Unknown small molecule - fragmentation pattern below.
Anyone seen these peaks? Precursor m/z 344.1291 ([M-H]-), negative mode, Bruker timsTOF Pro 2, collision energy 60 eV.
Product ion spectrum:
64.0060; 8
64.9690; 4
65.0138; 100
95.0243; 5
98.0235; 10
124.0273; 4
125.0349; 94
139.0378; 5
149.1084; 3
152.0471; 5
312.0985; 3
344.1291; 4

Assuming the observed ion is [M-H]-, M is 344.1291 + 1.0073 = 345.1364 Da.
How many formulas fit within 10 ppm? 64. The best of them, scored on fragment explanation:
C14H21ClFN5O2 -1.2 ppm, 99%
C14H23N3O5S +1.5 ppm, 99%
C17H20ClN5O +2.1 ppm, 100%
Candidates C14H23N3O5S and C17H20ClN5O share identical fragment coverage; final call C14H23N3O5S (+1.5 ppm, RDBE 5).
Here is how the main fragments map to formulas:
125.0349 C5H5N2O2-, loss of C9H17NO3S
95.0243 C4H3N2O-, loss of C10H19NO4S
65.0138 C3HN2-, loss of C11H21NO5S
64.9690 HO2S-, loss of C14H21N3O3
Substructures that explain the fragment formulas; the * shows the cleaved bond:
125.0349 *c1cc(C(=O)OC)n[nH]1
95.0243 *C(=O)c1cc(*)[nH]n1
65.0138 *c1cc(*)[nH]n1
Answer: C14H23N3O5S, COCCC1(CNS(=O)(=O)c2cc(C(=O)OC)n[nH]2)CCCC1
